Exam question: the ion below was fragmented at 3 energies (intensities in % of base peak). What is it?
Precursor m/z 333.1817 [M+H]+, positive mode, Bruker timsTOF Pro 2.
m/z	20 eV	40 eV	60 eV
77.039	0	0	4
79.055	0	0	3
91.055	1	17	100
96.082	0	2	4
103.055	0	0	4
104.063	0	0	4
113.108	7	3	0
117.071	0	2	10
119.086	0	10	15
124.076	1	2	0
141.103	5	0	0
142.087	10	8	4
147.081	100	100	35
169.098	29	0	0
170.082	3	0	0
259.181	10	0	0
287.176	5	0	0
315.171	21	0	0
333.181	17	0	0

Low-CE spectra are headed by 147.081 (C10H11O+); high-CE spectra are headed by 91.055 (C7H7+).
Q: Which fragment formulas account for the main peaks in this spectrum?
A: 315.171 C18H23N2O3+; 169.098 C8H13N2O2+; 147.081 C10H11O+; 119.086 C9H11+; 91.055 C7H7+
Q: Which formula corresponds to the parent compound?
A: C18H24N2O4
Q: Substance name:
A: 2-[2-oxo-3-(4-propylbenzamido)azepan-1-yl]acetic acid
Q: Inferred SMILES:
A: C(C(=O)O)N1CCCCC(NC(=O)c2ccc(CCC)cc2)C1=O
